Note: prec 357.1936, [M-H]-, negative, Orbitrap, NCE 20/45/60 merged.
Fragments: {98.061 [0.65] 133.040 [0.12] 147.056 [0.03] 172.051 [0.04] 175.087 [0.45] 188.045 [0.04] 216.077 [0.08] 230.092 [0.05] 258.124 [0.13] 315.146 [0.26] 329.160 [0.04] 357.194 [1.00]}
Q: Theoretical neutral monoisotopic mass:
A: 358.2005
Q: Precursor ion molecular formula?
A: C19H25N4O3-
Q: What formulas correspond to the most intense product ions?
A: 315.146 C16H19N4O3-, 258.124 C14H16N3O2-, 230.092 C12H12N3O2-, 216.077 C11H10N3O2-, 175.087 C10H11N2O-, 172.051 C9H6N3O-, 133.040 C7H5N2O-, 98.061 C5H8NO-
Q: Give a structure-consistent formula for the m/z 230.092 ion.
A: C12H12N3O2-
Q: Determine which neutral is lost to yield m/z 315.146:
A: C3H6
Q: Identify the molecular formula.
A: C19H26N4O3
Q: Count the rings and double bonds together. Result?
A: 9
Q: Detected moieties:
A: amide, lactam, aniline nitrogen, benzene ring
Q: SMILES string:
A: CC(CNC(=O)c1ccc2c(c1)NC(=O)CCN2C)N1CCCCC1=O
